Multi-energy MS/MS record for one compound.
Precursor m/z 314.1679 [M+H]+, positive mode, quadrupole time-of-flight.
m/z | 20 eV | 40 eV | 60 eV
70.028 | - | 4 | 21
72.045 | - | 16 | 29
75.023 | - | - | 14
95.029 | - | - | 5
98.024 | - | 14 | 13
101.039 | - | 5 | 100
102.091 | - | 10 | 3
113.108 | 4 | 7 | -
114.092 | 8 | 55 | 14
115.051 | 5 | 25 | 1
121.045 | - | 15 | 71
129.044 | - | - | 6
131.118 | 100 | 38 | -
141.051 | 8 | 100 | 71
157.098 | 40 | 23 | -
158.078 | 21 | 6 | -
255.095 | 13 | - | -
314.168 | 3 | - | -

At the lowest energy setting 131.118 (C6H15N2O+) is the base peak; at the highest, 101.039 (C8H5+) is.
Fragments	255.095 C12H13F2N2O2+, 158.078 C8H10F2N+, 157.098 C7H13N2O2+, 141.051 C8H7F2+, 131.118 C6H15N2O+, 121.045 C8H6F+, 115.051 C4H7N2O2+, 114.092 C6H12NO+
Formula	C15H21F2N3O2
Smiles	CC(C)NC(=O)CCNC(=O)NCCc1ccc(F)cc1F
